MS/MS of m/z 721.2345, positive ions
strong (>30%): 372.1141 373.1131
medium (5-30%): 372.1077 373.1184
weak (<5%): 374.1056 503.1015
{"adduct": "[2M+Na]+", "neutral_mass": "349.1238", "formula": "C17H17F2N3O3", "precursor_ion": "C34H34F4N6NaO6+", "instrument": "Bruker timsTOF Pro 2", "collision_energy": "20 eV"}
